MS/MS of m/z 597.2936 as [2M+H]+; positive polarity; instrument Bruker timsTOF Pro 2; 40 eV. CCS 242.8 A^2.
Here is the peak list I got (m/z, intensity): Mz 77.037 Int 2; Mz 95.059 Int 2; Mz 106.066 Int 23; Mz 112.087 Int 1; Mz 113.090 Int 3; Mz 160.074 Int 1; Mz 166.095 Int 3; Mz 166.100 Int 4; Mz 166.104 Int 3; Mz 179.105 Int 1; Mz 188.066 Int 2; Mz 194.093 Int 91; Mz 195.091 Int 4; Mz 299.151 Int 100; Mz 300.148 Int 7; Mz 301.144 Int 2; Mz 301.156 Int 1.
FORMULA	C16H18N4O2
SMILES	Cc1n[nH]c(C)c1NC(=O)C1CC(=O)N(c2ccccc2)C1
